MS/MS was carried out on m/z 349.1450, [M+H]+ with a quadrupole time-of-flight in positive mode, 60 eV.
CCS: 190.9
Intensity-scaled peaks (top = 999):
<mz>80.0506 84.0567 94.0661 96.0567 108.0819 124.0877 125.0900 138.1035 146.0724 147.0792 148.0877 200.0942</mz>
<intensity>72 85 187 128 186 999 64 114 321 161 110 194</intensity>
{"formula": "C15H20N6O2S", "smiles": "c1c(C(C)(C)C)n[nH]c1NS(=O)(=O)c1cnc2c(c1)c(C)nn2C"}
